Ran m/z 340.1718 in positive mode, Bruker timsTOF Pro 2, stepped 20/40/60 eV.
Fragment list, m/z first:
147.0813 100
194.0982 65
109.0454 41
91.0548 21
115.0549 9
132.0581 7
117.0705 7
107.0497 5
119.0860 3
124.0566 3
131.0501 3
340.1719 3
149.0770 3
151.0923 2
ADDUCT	[M+H]+
NEUTRAL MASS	339.1635
FORMULA	C21H22FNO2
RDBE	11
SMILES	COc1cccc2c1CCC2NC(=O)C1(Cc2ccccc2F)CC1
